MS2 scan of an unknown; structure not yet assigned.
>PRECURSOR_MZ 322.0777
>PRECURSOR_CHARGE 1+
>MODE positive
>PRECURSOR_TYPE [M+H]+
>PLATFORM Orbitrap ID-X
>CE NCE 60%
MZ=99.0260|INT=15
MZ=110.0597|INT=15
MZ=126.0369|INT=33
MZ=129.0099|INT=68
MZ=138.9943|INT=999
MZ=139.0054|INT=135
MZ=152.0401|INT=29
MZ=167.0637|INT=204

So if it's [M+H]+, the molecule itself is 322.0777 - 1.0073 = 321.0704 Da.
Got 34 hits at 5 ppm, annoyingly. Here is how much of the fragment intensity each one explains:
C15H16ClN3OS +0.5 ppm, 100%
C10H13F2N5O3S -0.9 ppm, 100%
C14H16N3O2PS +1.1 ppm, 100%
C13H15N5OS2 -4.3 ppm, 100%
Same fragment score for C15H16ClN3OS and C13H15N5OS2; reported formula C15H16ClN3OS (error +0.5 ppm, RDBE 9).
Observed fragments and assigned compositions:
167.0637 C8H11N2S+, loss of C7H6ClNO
138.9943 C7H4ClO+, loss of C8H13N3S
126.0369 C6H8NS+, loss of C9H9ClN2O
Spectrum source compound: Cc1nnc(C2CCCN(C(=O)c3ccc(Cl)cc3)C2)s1, C15H16ClN3OS.
